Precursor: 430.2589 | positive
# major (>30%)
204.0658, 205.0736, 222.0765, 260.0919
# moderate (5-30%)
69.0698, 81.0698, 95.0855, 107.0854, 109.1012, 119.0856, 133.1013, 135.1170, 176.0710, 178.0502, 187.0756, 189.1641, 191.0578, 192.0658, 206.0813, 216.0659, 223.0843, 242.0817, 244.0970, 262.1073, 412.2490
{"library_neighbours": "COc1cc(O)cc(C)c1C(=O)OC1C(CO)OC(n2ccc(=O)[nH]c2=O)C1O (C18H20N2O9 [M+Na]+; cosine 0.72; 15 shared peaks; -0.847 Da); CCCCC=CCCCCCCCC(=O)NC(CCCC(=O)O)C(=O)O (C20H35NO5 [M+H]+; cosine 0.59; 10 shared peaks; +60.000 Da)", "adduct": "[M+H]+", "formula": "C25H35NO5", "fragments": "260.0919 C14H14NO4+, 222.0765 C11H12NO4+, 205.0736 C11H11NO3+, 204.0658 C11H10NO3+, 95.0855 C7H11+", "rdbe": "9", "class": "Organoheterocyclic compounds > Isoindoles and derivatives > Isoindolines", "name": "Stachybotramide", "smiles": "CC1CCC2C(C)(C)C(O)CCC2(C)C12Cc1c(O)cc3c(c1O2)CN(CCO)C3=O", "main_genus": "Stachybotrys", "instrument": "Orbitrap ID-X", "collision_energy": "NCE 60%"}
